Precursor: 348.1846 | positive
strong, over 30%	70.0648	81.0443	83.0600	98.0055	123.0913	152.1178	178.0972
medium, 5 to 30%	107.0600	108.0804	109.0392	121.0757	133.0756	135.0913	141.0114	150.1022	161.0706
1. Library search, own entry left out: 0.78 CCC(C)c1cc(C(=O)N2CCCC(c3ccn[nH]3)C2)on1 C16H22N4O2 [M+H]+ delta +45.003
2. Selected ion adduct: [M+H]+
3. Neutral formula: C17H25N5OS
4. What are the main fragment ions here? 178.0972 C9H12N3O+; 152.1178 C8H14N3+; 135.0913 C8H11N2+; 123.0913 C7H11N2+; 98.0055 C4H4NS+; 83.0600 C4H7N2+; 81.0443 C4H5N2+; 70.0648 C4H8N+
5. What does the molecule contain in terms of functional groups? urea; piperidine; imidazole; thiazole
6. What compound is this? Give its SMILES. CC(C)(C)n1cncc1C1CCCN(C(=O)NCc2nccs2)C1
7. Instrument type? Orbitrap ID-X
8. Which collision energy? NCE 60
